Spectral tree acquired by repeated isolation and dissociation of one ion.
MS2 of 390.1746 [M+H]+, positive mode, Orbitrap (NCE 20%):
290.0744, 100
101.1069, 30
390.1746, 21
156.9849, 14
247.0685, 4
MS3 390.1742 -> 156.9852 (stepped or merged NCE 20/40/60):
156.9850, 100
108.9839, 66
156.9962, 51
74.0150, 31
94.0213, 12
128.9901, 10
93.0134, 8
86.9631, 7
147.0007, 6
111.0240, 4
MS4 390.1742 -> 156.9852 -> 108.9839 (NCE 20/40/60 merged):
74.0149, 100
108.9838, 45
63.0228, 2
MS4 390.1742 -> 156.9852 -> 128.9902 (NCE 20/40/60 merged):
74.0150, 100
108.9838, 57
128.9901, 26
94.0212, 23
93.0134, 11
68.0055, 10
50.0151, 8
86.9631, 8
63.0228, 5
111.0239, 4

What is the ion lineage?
C21H26ClFN3O+ -(C14H23N3)-> C7H3ClFO+ -(CHFO)-> C6H2Cl+
C21H26ClFN3O+ -(C14H23N3)-> C7H3ClFO+ -(CO)-> C6H3ClF+
FORMULA: C21H25ClFN3O
SMILES: Cc1ccc(C(CNC(=O)c2c(F)cccc2Cl)N2CCN(C)CC2)cc1
